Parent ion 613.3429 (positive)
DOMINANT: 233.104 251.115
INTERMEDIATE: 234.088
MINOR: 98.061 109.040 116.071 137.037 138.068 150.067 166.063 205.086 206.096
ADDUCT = [2M+H]+
FORMULA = C15H22N4O3
FRAGMENTS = 251.115 C11H15N4O3+, 234.088 C11H12N3O3+, 233.104 C11H13N4O2+
SMILES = COc1cc(C(=O)NCC2CC(=O)N(C(C)(C)C)C2)ncn1
INSTRUMENT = Bruker timsTOF Pro 2
COLLISION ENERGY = 60 eV
CCS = 241.0
